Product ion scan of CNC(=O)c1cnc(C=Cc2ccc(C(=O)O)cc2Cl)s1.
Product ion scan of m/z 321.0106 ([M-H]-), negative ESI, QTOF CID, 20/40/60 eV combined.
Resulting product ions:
mz | Relative intensity | Annotation
132.033 | 75 | 
165.013 | 126 | C7H5N2OS-
191.967 | 25 | 
204.976 | 26 | 
217.984 | 97 | C11H5ClNS-
220.000 | 246 | C11H7ClNS-
232.993 | 21 | C11H6ClN2S-
245.978 | 89 | C12H5ClNOS-
261.997 | 44 | C12H7ClN2OS-
277.021 | 1000 | C13H10ClN2OS-
321.011 | 63 | C14H10ClN2O3S-
